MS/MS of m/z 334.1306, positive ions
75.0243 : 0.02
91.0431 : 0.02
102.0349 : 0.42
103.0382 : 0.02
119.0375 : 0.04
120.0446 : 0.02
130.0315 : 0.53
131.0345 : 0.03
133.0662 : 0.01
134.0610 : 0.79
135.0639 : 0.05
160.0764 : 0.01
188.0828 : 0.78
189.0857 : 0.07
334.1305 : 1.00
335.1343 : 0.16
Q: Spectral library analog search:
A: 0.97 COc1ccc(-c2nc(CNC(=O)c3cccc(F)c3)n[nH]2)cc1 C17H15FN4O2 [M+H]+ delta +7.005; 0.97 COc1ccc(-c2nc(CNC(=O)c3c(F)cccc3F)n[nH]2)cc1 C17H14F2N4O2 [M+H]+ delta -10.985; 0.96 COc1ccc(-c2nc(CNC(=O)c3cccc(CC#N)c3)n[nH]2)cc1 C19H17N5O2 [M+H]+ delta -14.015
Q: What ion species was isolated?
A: [M+H]+
Q: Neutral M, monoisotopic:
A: 333.1226
Q: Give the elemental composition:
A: C18H15N5O2
Q: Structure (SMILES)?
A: COc1ccc(-c2nc(CNC(=O)c3ccc(C#N)cc3)n[nH]2)cc1
Q: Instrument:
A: Bruker timsTOF Pro 2
Q: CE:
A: stepped 20/40/60 eV
Q: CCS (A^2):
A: 188.5
